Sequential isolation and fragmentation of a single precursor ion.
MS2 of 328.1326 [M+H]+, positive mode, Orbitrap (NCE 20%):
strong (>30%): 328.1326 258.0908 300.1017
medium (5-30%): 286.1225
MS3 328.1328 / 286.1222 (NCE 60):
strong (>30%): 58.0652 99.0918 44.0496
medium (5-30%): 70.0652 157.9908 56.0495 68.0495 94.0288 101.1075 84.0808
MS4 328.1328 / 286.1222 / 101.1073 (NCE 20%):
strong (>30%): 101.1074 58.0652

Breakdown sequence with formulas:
C14H22N3O4S+, minus C2H2O gives C12H20N3O3S+, minus C7H7NO3S gives C5H13N2+
Formula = C14H21N3O4S
Smiles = CCOc1ccncc1S(=O)(=O)N1CCCN(C(C)=O)CC1
